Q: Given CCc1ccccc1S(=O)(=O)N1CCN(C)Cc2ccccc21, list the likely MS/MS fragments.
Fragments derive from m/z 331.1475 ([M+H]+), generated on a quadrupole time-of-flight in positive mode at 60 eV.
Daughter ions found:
m/z  intensidade  atribuição
90.0467  3.7  C7H6+
91.0545  21.0  C7H7+
106.0654  3.7  C7H8N+
117.0578  32.7  C8H7N+
118.0655  100.0  C8H8N+
120.0813  5.7  C8H10N+
130.0657  32.4  C9H8N+
132.0813  3.5  C9H10N+
133.0770  8.3  C8H9N2+
146.0973  2.8  C10H12N+
147.0928  9.8  C9H11N2+
161.1082  9.2  C10H13N2+
CCS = 170.9
